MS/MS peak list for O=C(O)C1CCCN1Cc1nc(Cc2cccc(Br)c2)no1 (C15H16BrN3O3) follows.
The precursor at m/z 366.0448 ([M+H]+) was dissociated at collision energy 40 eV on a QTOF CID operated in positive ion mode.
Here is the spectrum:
w [0-5%]: 168.966 | m [5-30%]: 70.067 | s [30-100%]: 128.071 100.077
Ion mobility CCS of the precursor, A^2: 171.7
